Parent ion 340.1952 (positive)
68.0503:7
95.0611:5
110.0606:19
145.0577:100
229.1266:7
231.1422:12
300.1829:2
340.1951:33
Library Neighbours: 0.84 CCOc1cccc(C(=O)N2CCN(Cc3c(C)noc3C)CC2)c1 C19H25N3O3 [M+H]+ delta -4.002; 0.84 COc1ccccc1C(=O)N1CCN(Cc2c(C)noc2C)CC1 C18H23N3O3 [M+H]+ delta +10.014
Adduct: [M+H]+
Formula: C16H23F2N5O
Fragments: 231.1422 C10H17F2N4+, 229.1266 C10H15F2N4+, 145.0577 C6H7F2N2+, 110.0606 C6H8NO+, 68.0503 C4H6N+
Groups: tertiary amine, piperazine, pyrazole
Smiles: Cc1noc(C)c1CN1CCN(Cc2cn(C)nc2C(F)F)CC1
Instrument: Bruker timsTOF Pro 2
Collision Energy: stepped 20/40/60 eV
Ccs: 182.8
